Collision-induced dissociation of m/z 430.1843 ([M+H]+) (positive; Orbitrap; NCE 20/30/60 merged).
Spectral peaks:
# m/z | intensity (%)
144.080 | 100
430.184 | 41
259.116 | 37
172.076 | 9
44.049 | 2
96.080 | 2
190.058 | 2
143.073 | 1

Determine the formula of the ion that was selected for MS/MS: C22H23F3N5O+. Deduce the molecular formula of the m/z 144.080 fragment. C10H10N+. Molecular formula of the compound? C22H22F3N5O. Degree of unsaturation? 13. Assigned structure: Cn1cc(CC(=O)N2CC3CN(c4nccc(C(F)(F)F)n4)CC3C2)c2ccccc21.
